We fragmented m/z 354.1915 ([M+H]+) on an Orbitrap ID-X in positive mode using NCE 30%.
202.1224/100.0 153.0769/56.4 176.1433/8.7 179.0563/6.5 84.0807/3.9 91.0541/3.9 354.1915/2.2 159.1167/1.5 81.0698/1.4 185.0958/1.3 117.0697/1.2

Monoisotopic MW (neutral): 353.1852. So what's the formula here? C19H23N5O2. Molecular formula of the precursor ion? C19H24N5O2+. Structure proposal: O=C(NC)c1ccc(NC(=O)N2CCCC2(C)Cc2ccccc2)nn1.
